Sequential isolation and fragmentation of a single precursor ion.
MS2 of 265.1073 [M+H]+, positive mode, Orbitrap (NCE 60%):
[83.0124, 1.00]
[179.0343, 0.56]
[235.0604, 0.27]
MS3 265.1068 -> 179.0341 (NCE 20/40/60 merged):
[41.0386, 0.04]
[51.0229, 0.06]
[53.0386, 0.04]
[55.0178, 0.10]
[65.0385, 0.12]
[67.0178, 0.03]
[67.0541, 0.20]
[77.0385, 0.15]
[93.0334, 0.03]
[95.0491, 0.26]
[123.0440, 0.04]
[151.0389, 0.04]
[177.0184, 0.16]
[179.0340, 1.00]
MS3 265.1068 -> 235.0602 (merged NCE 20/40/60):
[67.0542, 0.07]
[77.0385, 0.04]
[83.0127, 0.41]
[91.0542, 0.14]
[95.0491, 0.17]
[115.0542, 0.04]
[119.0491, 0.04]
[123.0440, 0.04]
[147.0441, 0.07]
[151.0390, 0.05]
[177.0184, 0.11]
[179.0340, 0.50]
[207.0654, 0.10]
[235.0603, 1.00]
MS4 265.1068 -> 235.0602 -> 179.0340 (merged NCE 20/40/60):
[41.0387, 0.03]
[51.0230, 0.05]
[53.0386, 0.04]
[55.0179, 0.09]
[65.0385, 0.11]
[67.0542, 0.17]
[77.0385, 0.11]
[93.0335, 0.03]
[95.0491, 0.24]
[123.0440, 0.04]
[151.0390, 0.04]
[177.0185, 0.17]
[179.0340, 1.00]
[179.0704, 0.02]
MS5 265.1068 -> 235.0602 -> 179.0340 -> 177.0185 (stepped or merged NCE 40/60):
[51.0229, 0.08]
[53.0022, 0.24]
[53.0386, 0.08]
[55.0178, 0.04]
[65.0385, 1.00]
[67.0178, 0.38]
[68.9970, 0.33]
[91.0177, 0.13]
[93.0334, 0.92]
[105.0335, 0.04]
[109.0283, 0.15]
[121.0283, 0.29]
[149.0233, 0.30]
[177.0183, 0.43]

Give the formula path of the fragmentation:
C14H17O5+ -(C2H6)-> C12H11O5+ -(C3H4O)-> C9H7O4+ -(H2)-> C9H5O4+
FORMULA: C14H16O5
SMILES: COc1cc(C)c2c(OC)c(C)c(=O)oc2c1OC
NAME: 4,7,8-trimethoxy-3,5-dimethylchromen-2-one
